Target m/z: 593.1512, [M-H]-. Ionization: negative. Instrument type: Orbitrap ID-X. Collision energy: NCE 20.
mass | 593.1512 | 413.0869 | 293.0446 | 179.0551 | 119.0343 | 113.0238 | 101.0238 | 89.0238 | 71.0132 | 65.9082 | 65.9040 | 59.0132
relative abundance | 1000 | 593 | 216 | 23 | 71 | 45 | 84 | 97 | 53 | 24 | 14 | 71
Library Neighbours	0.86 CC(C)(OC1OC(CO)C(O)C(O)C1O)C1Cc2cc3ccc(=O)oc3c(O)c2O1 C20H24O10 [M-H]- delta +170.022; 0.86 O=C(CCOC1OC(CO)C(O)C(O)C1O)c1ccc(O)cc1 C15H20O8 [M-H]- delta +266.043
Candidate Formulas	C27H30O15 (0.0 ppm), C32H26F4N2O3S (-2.6 ppm), C16H31F4N4O13P (+3.9 ppm), C39H25F2O2P (+4.1 ppm); 452 CHNOPSFCl formulas within 5 ppm
Formula	C27H30O15
Fragments	413.0869 C21H17O9-; 293.0446 C17H9O5-; 89.0238 C3H5O3-
Neutral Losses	C6H12O6 (a hexose) to 413.0869
Class	Phenylpropanoids and polyketides / Flavonoids
Np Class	Shikimates and Phenylpropanoids > Flavonoids
Groups	phenol; alcohol; glycoside; benzene ring
Smiles	O=c1cc(-c2ccc(O)cc2)oc2cc(O)c(C3OC(CO)C(O)C(O)C3OC3OC(CO)C(O)C(O)C3O)c(O)c12
Name	Meloside A
Reported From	Cucumis sativus, Cucumis melo
